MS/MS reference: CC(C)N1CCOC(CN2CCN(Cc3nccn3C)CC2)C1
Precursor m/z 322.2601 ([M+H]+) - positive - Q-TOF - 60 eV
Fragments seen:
70.0659 : 71 (C4H8N+), 72.0800 : 3 (C4H10N+), 82.0655 : 5 (C5H8N+), 83.0609 : 18 (C4H7N2+), 84.0824 : 2 (C5H10N+), 86.0970 : 3 (C5H12N+), 94.0662 : 5 (C6H8N+), 95.0611 : 100 (C5H7N2+), 96.0696 : 2 (C5H8N2+), 96.0817 : 2 (C6H10N+), 97.0770 : 20 (C5H9N2+), 98.0604 : 12 (C5H8NO+), 98.0846 : 50 (C5H10N2+), 100.0770 : 4 (C5H10NO+), 100.1123 : 3 (C6H14N+), 111.0926 : 11 (C6H11N2+), 113.1079 : 44 (C6H13N2+), 140.1076 : 5 (C8H14NO+), 142.1229 : 4 (C8H16NO+)
CCS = 179.6
